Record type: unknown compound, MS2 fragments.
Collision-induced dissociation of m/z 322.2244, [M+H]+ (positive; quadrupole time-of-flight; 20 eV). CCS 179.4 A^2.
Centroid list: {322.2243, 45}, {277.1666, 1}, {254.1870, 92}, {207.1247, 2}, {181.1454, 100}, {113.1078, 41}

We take [M+H]+, so the intact neutral weighs 322.2244 - 1.0073 = 321.2171 Da.
My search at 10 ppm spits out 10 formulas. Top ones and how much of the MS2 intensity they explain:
C16H27N5O2 +2.0 ppm, 100%
C14H32N3O3P -3.1 ppm, 61%
C11H25F2N9 -9.3 ppm, 60%
C14H26F3N5 +9.6 ppm, 100%
Fragment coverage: C16H27N5O2 equals C14H26F3N5. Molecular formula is C16H27N5O2 (+2.0 ppm, RDBE 6).
How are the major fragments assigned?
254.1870 C13H24N3O2+, loss of C3H4N2
181.1454 C9H17N4+, loss of C7H11NO2
113.1078 C6H13N2+, loss of C10H15N3O2
Annotation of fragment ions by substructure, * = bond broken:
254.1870 *C1CN(C(=O)NCC2CCCCO2)CCN1CC
181.1454 *N1CCN(CC)C(c2ncc[nH]2)C1
113.1078 *C1CN(*)CCN1CC
Compound: CCN1CCN(C(=O)NCC2CCCCO2)CC1c1ncc[nH]1; Formula: C16H27N5O2
